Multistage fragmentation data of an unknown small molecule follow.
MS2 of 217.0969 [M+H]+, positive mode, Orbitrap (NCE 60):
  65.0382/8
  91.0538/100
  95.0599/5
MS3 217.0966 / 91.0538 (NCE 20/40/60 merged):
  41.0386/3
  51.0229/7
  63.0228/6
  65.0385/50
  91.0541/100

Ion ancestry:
C12H13N2O2+, minus C5H6N2O2 gives C7H7+
Formula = C12H12N2O2
Name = 5-benzyl-1-methyl-1H-pyrazole-4-carboxylic acid
Smiles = Cn1ncc(C(=O)O)c1Cc1ccccc1
